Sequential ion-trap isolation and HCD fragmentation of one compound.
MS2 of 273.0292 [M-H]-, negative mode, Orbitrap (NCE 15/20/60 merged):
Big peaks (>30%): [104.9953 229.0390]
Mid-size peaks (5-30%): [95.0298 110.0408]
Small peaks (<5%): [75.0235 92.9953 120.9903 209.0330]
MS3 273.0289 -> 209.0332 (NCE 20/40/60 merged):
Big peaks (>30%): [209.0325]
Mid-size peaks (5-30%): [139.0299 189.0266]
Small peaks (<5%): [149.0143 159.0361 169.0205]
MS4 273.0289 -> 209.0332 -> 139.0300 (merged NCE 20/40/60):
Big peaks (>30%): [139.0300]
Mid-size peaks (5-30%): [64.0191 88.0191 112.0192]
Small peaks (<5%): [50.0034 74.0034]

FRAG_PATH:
C11H5F4N2O2- -(CHFO2)-> C10H4F3N2- -(CHF3)-> C9H3N2-
1. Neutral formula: C11H6F4N2O2
2. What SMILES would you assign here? OC(=O)c1cnn(-c2ccccc2F)c1C(F)(F)F
